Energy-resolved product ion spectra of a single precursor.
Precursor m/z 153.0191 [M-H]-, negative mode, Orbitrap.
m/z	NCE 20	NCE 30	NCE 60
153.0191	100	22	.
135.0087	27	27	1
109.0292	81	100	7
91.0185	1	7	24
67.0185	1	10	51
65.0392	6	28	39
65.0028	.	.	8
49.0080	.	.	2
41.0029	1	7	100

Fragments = 135.0087 C7H3O3-, 109.0292 C6H5O2-, 91.0185 C6H3O-, 65.0392 C5H5-
Formula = C7H6O4
Class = Benzenoids > Benzene and substituted derivatives > Benzoic acids and derivatives
Smiles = O=C(O)c1c(O)cccc1O
Name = 2,6-DIHYDROXYBENZOIC ACID
Reported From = Olea europaea
